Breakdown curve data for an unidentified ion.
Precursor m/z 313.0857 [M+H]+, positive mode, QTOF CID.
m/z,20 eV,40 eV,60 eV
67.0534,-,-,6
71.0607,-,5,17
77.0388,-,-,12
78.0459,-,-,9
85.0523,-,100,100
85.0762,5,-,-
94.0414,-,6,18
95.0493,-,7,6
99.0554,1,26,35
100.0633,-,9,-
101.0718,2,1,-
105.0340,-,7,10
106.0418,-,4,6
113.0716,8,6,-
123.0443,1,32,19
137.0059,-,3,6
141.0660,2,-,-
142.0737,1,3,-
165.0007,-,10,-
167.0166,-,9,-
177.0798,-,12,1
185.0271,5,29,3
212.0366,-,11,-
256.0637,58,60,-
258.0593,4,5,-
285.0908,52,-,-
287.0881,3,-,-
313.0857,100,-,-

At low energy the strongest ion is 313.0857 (C13H17N2O5S+), but at high energy 85.0523 (C4H7NO+) outgrows it.
- Assign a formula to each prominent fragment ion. 285.0908 C12H17N2O4S+, 256.0637 C11H14NO4S+, 212.0366 C9H10NO3S+, 185.0271 C8H9O3S+, 177.0798 C10H11NO2+, 165.0007 C8H5O2S+, 99.0554 C4H7N2O+, 94.0414 C6H6O+
- What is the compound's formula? C13H16N2O5S
- Putative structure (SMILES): CS(=O)(=O)c1cccc(OCC(=O)N2CCNC(=O)C2)c1
